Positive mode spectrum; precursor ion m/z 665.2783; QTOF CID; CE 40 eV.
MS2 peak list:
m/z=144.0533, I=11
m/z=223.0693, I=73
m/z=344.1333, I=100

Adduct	[2M+Na]+
Neutral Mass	321.1437
Formula	C14H19N5O4
Smiles	n1cccnc1NCCOC(=O)CN1CCN(CC)C(=O)C1=O
Name	2-[(pyrimidin-2-yl)amino]ethyl 2-(4-ethyl-2,3-dioxopiperazin-1-yl)acetate
